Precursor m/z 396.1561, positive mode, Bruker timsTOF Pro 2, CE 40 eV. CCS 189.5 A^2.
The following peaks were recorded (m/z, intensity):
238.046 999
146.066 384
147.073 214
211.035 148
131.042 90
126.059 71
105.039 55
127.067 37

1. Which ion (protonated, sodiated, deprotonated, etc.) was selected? [M+H]+
2. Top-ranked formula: C19H23F2N3O2S
3. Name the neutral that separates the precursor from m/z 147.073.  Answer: C13H15NO2S
4. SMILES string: Cc1cc(C)cc(C2=CCN(S(=O)(=O)c3c(C(F)F)c(C)nn3C)CC2)c1
